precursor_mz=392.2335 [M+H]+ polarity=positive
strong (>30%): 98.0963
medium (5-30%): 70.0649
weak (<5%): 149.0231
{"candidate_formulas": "C16H31ClFN7O (-0.1 ppm), C17H34F4NO2P (-0.3 ppm), C24H29N3O2 (+0.6 ppm), C19H32F3N3S (-1.7 ppm), C19H29F4N3O (+4.0 ppm); 23 CHNOPSFCl formulas within 5 ppm", "formula": "C24H29N3O2", "smiles": "COc1ccc(C(CNC(=O)C2CCCCN2C)c2c[nH]c3ccccc23)cc1", "instrument": "Orbitrap ID-X", "collision_energy": "NCE 60%"}
